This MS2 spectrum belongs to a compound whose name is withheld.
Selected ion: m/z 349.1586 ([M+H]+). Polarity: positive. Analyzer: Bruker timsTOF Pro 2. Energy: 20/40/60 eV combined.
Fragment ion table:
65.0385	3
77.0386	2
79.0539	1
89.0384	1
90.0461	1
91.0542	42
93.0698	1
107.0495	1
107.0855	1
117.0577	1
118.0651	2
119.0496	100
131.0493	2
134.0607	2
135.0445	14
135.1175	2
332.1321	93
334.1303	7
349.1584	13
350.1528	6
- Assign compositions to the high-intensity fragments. 332.1321 C18H22NO3S+; 119.0496 C8H7O+; 91.0542 C7H7+
- Provide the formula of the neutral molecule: C18H24N2O3S
- What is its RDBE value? 8
- Structural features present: amide; sulfonamide; benzene ring
- Structure, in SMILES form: CC1(C)C2CCC13CS(=O)(=O)N(Cc1cccc(C(N)=O)c1)C3C2
- Identity: 3-{[(1S,5R,7R)-10,10-dimethyl-3,3-dioxo-3lambda6-thia-4-azatricyclo[5.2.1.0,1,5]decan-4-yl]methyl}benzamide
